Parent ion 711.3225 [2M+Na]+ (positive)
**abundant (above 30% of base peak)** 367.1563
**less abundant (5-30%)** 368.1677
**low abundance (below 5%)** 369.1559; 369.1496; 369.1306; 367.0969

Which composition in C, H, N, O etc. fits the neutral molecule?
C18H24N4OS
Product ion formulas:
367.1563 C18H24N4NaOS+
Instrument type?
Bruker timsTOF Pro 2
Collision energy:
20 eV
Collision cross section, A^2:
246.9
